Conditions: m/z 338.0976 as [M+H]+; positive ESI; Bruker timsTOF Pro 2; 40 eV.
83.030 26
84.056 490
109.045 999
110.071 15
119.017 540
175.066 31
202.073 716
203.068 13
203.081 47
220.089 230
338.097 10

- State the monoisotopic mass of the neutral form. 337.0896
- Possible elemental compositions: C16H20NO3PS (+0.5 ppm), C15H16FN3O3S (+2.0 ppm), C13H18F2NO5P (+3.7 ppm); 85 CHNOPSFCl formulas within 10 ppm
- Elemental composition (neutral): C15H16FN3O3S
- Report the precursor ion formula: C15H17FN3O3S+
- Annotate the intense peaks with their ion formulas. 220.089 C11H11FN3O+, 119.017 C4H7O2S+, 109.045 C7H6F+, 84.056 C3H6N3+
- Number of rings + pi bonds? 9
- Predicted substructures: amide; sulfone; benzene ring; pyrazole; aryl fluoride
- Structure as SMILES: O=C(Cc1cccc(F)c1)Nc1ccnn1C1CCS(=O)(=O)C1
- Name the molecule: N-[1-(1,1-dioxo-1lambda6-thiolan-3-yl)-1H-pyrazol-5-yl]-2-(3-fluorophenyl)acetamide
